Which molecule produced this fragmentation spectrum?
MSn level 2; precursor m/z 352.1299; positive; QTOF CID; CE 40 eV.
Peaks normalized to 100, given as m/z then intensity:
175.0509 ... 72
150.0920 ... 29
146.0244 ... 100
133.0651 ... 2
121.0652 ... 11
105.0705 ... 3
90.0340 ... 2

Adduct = [M+H]+
Precursor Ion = C19H18N3O4+
Fragments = 175.0509 C9H7N2O2+; 150.0920 C9H12NO+; 146.0244 C8H4NO2+; 121.0652 C8H9O+
Formula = C19H17N3O4
Name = 3-[2-(7-hydroxy-1,2,3,4-tetrahydroisoquinolin-2-yl)-2-oxoethyl]-1,2,3,4-tetrahydroquinazoline-2,4-dione
Smiles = O=C(Cn1c(=O)[nH]c2ccccc2c1=O)N1CCc2ccc(O)cc2C1
